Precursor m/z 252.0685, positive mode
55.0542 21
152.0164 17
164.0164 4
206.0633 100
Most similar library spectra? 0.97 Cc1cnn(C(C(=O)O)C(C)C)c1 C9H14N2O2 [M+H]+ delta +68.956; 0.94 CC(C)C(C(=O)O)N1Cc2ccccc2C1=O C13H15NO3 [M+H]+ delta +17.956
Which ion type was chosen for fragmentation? [M+H]+
Candidate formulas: C12H13NO3S (-1.6 ppm), C13H6FN5 (+2.0 ppm), C10H7F2N5O (-2.6 ppm), C9H11F2NO5 (+2.8 ppm); 9 CHNOPSFCl formulas within 5 ppm
Neutral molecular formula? C12H13NO3S
PRECURSOR_FORMULA: C12H14NO3S+
Propose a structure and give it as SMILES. CC(C)C(C(=O)O)n1sc2ccccc2c1=O
Instrument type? Orbitrap ID-X
CE: 30% (normalized)
